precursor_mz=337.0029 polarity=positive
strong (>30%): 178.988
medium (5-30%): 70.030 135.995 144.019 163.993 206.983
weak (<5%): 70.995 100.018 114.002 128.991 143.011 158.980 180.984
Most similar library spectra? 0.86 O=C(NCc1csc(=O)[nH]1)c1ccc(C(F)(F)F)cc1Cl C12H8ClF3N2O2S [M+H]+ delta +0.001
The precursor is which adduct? [M+H]+
Formulas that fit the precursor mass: C11H9FO9S (+1.5 ppm), C12H5FN4O5S (-2.5 ppm), C12H8ClF3N2O2S (+2.7 ppm); 119 CHNOPSFCl formulas within 10 ppm
What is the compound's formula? C12H8ClF3N2O2S
Which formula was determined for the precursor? C12H9ClF3N2O2S+
Major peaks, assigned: 178.988 C7H3ClF3+
Any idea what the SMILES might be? O=C(NCc1csc(=O)[nH]1)c1ccc(Cl)cc1C(F)(F)F
Chemical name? 4-chloro-N-[(2-oxo-2,3-dihydro-1,3-thiazol-4-yl)methyl]-2-(trifluoromethyl)benzamide
Instrument: Bruker timsTOF Pro 2
CE: 60 eV
CCS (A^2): 169.2
